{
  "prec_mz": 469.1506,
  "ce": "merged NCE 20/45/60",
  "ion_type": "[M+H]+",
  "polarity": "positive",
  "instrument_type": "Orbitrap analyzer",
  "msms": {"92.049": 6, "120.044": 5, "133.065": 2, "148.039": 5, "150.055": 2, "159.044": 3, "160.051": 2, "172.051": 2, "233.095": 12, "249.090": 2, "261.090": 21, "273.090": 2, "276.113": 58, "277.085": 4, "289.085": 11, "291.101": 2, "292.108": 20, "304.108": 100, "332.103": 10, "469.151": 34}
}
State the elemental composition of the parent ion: C26H21N4O5+
Product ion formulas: 332.103 C19H14N3O3+; 304.108 C18H14N3O2+; 292.108 C17H14N3O2+; 276.113 C17H14N3O+; 92.049 C6H6N+
Ion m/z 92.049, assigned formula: C6H6N+
Write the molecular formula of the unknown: C26H20N4O5
IHD? 19
What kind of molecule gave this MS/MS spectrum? Organoheterocyclic compounds > Diazines > Pyrimidines and pyrimidine derivatives
Putative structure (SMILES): n1(CC(=O)Nc2ccc3c(c2)OCO3)c2ccccc2n2c(=O)cc(-c3ccc(OC)cc3)nc12
